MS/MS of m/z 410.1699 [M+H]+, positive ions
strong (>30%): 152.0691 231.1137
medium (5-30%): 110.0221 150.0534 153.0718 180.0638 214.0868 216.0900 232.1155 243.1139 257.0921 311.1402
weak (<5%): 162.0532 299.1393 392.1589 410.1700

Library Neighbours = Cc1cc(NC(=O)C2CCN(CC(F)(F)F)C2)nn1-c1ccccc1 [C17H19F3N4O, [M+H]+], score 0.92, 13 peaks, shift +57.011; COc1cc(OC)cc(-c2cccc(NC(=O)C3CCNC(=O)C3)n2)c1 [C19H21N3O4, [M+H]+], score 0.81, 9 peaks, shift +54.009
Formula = C20H22F3N3O3
Smiles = COc1cc(OC)cc(-c2cccc(NC(=O)C3CCN(CC(F)(F)F)C3)n2)c1
Name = N-[6-(3,5-dimethoxyphenyl)pyridin-2-yl]-1-(2,2,2-trifluoroethyl)pyrrolidine-3-carboxamide
Instrument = Bruker timsTOF Pro 2
Collision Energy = 40 eV
Ccs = 196.1
